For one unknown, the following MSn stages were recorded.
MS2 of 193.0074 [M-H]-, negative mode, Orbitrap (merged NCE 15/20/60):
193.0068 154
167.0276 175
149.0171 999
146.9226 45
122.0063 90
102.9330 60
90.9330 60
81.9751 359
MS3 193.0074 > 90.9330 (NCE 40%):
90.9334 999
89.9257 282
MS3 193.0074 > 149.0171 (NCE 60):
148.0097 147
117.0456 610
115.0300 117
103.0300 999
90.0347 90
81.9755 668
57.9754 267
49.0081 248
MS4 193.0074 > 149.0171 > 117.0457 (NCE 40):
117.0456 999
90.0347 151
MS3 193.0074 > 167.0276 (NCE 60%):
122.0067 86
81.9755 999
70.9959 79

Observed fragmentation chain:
C8H5N2O2S- -(CO2)-> C7H5N2S- -(S)-> C7H5N2-
1. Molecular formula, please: C8H6N2O2S
2. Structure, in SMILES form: Cc1csc2c(C(=O)O)ncnc12
